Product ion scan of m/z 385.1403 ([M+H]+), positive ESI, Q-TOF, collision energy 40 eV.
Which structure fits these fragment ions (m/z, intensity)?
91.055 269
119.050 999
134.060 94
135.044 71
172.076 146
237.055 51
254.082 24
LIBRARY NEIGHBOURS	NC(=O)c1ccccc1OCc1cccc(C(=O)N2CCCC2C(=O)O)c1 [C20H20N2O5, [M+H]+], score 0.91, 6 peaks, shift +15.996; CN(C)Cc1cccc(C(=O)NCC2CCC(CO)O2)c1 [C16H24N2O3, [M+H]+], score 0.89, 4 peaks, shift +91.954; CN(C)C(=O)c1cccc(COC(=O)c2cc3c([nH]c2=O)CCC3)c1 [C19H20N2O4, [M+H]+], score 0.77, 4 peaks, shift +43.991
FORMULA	C20H20N2O6
FRAGMENTS	237.055 C15H9O3+; 172.076 C11H10NO+; 135.044 C8H7O2+; 134.060 C8H8NO+; 119.050 C8H7O+; 91.055 C7H7+
SMILES	c1cccc(C(N)=O)c1OCc1cccc(C(=O)N2CCOCC2C(=O)O)c1
